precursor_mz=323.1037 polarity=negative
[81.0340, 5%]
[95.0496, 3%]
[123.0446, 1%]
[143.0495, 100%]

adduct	[M-H]-
formula	C18H16N2O4
fragments	81.0340 C5H5O-
rdbe	12
smiles	Cc1occc1C(=O)NNC(=O)COc1ccc2ccccc2c1
instrument	Orbitrap ID-X
collision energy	NCE 60
